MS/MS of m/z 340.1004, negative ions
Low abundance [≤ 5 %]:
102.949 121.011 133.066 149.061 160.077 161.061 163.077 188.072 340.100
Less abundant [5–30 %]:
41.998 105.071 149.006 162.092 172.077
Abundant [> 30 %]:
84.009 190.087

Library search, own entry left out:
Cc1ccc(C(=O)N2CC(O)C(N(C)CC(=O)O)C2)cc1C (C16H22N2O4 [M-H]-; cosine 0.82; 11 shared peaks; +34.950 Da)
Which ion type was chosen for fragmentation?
[M-H]-
Composition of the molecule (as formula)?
C19H19NO3S
Identify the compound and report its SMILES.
Cc1ccc(C(=O)NCC(O)c2cc(-c3ccco3)cs2)c(C)c1
MS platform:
Orbitrap ID-X, MSn scans merged into one pseudo-MS2
Which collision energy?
NCE 15/20/40/60 merged
